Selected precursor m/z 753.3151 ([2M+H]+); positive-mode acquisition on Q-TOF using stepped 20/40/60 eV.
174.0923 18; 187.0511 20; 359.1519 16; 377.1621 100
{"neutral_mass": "376.1535", "formula": "C21H20N4O3", "precursor_ion": "C42H41N8O6+", "smiles": "Cc1ccc(N2CCC(NC(=O)c3cccc(-c4nnc(C)o4)c3)C2=O)cc1"}
